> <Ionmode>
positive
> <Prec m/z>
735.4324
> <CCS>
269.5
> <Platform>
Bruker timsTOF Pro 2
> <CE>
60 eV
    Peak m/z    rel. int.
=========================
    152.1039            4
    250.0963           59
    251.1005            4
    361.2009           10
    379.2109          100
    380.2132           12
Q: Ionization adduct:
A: [2M+Na]+
Q: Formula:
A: C20H28N4O2
Q: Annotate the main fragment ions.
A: 379.2109 C20H28N4NaO2+, 361.2009 C20H26N4NaO+, 250.0963 C13H13N3NaO+, 152.1039 C7H15NNaO+
Q: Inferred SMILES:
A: CC(C)(O)CN(C(=O)NCCc1nccn1Cc1ccccc1)C1CC1
Q: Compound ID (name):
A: 1-[2-(1-benzyl-1H-imidazol-2-yl)ethyl]-3-cyclopropyl-3-(2-hydroxy-2-methylpropyl)urea
